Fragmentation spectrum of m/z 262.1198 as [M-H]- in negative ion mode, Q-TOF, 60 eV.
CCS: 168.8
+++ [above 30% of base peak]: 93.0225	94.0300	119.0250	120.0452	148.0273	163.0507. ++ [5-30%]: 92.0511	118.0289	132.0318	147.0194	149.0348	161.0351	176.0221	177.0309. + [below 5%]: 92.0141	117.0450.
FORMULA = C13H17N3O3
SMILES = CC(NC(=O)c1cncc(O)c1)C(=O)N1CCCC1
